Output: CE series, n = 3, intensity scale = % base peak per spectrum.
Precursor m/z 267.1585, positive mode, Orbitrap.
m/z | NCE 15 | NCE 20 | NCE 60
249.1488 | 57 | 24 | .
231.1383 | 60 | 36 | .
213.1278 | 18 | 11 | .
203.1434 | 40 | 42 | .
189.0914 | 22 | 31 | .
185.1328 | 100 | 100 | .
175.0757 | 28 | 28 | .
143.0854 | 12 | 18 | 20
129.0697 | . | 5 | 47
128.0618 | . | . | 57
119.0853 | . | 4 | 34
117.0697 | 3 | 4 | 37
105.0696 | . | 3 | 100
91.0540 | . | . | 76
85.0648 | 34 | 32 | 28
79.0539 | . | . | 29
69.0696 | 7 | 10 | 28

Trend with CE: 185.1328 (C14H17+) dominant early, 105.0696 (C8H9+) dominant late.
{"adduct": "[M+H]+", "fragments": "249.1488 C15H21O3+, 231.1383 C15H19O2+, 213.1278 C15H17O+, 203.1434 C14H19O+, 189.0914 C12H13O2+, 185.1328 C14H17+, 175.0757 C11H11O2+, 143.0854 C11H11+", "formula": "C15H22O4", "class": "Lipids and lipid-like molecules > Prenol lipids > Terpene lactones", "np_class": "Terpenoids > Sesquiterpenoids", "smiles": "C=C1C(=O)OC2CC(C)=C(C(C)CCCO)C(O)C12", "name": "britannilactone"}
